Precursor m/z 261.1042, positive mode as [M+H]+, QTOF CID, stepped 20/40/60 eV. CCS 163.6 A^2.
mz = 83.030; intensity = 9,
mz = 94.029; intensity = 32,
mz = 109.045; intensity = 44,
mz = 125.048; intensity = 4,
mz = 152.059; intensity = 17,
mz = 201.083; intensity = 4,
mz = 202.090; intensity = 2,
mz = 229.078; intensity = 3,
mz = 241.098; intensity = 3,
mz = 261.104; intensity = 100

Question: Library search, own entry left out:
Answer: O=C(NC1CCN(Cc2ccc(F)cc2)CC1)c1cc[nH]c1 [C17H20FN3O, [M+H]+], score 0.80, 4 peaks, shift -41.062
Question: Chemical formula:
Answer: C14H13FN2O2
Question: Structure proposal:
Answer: COC(=O)c1cncc(NCc2ccc(F)cc2)c1
